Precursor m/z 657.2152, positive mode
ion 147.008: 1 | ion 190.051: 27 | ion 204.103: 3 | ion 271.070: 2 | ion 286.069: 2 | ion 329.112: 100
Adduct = [2M+H]+
Neutral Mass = 328.1035
Formula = C15H15F3N2O3
Name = 5-oxo-N-(prop-2-en-1-yl)-N-(2,2,2-trifluoroethyl)-2,3,4,5-tetrahydro-1,4-benzoxazepine-7-carboxamide
Smiles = C=CCN(CC(F)(F)F)C(=O)c1ccc2c(c1)C(=O)NCCO2
Instrument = Bruker timsTOF Pro 2
Collision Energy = stepped 20/40/60 eV
Ccs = 235.4
